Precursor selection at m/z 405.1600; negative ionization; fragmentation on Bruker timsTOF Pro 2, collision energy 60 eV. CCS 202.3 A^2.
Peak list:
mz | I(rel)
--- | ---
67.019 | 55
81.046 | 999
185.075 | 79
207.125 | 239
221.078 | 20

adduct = [M+HCOO]-
candidate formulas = C18H24N4O2S (-0.6 ppm), C13H28O11 (-3.8 ppm), C10H20F4N8O2 (-7.6 ppm), C12H24ClF3N6O (-9.5 ppm); 74 CHNOPSFCl formulas within 10 ppm
formula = C18H24N4O2S
smiles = Cn1cc(C(=O)NC2CCN(C(=O)CCCc3cccs3)CC2)cn1
